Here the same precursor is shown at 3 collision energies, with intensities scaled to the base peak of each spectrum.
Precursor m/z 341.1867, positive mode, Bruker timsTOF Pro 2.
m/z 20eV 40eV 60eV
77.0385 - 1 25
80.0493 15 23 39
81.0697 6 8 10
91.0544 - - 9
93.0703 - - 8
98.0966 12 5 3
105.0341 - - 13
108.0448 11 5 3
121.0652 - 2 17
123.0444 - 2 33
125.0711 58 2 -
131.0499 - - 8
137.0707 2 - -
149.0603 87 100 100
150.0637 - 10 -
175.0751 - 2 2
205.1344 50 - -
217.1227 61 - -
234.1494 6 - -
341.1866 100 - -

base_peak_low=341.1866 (C20H25N2O3+); base_peak_high=149.0603 (C9H9O2+)
Ion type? [M+H]+
For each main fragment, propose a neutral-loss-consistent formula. 217.1227 C14H17O2+, 205.1344 C12H17N2O+, 149.0603 C9H9O2+, 125.0711 C6H9N2O+, 123.0444 C7H7O2+, 121.0652 C8H9O+, 108.0448 C6H6NO+, 105.0341 C7H5O+
Which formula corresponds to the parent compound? C20H24N2O3
Deduced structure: O=C(Cc1ccc[nH]1)NCC1(c2ccc3c(c2)OCCO3)CCCC1
Identified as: N-{[1-(2,3-dihydro-1,4-benzodioxin-6-yl)cyclopentyl]methyl}-2-(1H-pyrrol-2-yl)acetamide
